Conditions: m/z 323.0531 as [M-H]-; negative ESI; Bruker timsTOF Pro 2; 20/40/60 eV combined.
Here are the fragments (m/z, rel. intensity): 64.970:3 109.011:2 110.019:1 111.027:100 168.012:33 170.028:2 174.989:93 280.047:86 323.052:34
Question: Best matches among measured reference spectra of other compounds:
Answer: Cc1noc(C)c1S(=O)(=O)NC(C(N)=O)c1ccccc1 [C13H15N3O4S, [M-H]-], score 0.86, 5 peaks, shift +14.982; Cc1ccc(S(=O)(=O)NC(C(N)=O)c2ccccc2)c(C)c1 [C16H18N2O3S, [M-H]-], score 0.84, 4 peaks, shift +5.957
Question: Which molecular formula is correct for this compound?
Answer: C14H16N2O3S2
Question: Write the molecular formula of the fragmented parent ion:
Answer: C14H15N2O3S2-
Question: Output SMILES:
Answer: Cc1sc(C)cc1S(=O)(=O)NC(C(N)=O)c1ccccc1
